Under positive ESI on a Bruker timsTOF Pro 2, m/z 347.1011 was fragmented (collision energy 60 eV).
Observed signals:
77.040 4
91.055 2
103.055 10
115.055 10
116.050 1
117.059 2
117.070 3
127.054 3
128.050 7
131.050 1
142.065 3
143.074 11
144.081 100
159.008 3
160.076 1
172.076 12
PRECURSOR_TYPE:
[M+H]+
Which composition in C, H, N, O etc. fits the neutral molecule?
C18H13F3N2O2
Best-matching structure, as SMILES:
Cn1c(=O)c(CNC(=O)c2ccc(F)c(F)c2F)cc2ccccc21
